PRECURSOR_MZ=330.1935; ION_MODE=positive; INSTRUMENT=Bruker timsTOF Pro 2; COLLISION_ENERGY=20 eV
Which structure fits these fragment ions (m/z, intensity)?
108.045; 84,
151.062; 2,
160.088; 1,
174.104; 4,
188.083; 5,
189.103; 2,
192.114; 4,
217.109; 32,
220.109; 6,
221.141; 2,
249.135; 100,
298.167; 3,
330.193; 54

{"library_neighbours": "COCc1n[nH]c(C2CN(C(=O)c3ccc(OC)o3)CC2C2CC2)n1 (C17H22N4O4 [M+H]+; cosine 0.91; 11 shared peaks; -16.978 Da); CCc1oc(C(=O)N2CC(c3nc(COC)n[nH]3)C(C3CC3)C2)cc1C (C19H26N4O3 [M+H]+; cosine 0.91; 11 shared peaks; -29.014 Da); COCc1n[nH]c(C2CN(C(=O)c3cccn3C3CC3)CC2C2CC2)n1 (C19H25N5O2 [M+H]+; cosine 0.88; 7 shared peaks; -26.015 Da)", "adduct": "[M+H]+", "formula": "C17H23N5O2", "fragments": "298.167 C16H20N5O+; 249.135 C12H17N4O2+; 220.109 C11H14N3O2+; 217.109 C11H13N4O+; 192.114 C10H14N3O+; 188.083 C10H10N3O+; 174.104 C10H12N3+; 108.045 C6H6NO+", "neutral_losses": "CH4O (methanol) to 298.167", "smiles": "COCc1n[nH]c(C2CN(C(=O)c3cccn3C)CC2C2CC2)n1"}
